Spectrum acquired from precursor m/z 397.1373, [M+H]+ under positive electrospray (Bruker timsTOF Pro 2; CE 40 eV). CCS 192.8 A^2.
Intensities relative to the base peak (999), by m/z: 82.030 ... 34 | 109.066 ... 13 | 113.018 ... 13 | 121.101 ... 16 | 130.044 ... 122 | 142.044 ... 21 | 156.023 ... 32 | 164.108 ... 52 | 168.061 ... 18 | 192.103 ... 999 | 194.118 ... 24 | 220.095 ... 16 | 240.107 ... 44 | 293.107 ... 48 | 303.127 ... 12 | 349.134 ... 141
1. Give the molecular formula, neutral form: C17H24N4O3S2
2. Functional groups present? amide; imide; thioether
3. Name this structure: 2-(1,3-dioxo-octahydro-1H-isoindol-2-yl)-N-(5-ethyl-1,3,4-thiadiazol-2-yl)-4-(methylsulfanyl)butanamide
4. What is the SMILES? CCc1nnc(NC(=O)C(CCSC)N2C(=O)C3CCCCC3C2=O)s1
